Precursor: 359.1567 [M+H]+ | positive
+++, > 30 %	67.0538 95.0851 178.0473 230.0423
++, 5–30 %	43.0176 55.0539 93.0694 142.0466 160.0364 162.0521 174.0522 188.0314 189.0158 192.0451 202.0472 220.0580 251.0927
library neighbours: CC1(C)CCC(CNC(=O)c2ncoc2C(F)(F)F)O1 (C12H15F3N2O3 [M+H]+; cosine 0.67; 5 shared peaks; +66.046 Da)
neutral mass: 358.1504
formula: C17H21F3N2O3
smiles: CC(=O)Nc1cc(C(=O)NC2CCC(CO)CC2)cc(C(F)(F)F)c1
instrument: Orbitrap ID-X
collision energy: 60% (normalized)
